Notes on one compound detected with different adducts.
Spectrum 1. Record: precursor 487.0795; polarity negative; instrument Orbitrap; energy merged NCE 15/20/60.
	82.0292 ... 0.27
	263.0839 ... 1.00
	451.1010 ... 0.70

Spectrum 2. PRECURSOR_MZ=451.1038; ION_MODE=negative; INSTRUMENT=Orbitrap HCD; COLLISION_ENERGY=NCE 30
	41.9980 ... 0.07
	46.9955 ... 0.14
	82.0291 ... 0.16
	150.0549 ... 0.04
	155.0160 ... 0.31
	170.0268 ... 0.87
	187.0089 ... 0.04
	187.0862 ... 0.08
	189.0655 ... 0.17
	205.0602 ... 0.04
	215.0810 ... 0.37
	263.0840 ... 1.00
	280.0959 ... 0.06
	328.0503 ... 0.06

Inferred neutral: 452.1101 from 487.0795 as [M+Cl]-, 452.1111 from 451.1038 as [M-H]-
FORMULA: C20H25ClN4O2S2
SMILES: c1cc(C)ccc1NC(=O)C(CCSC)NC(=O)c1nc(SCCC)ncc1Cl
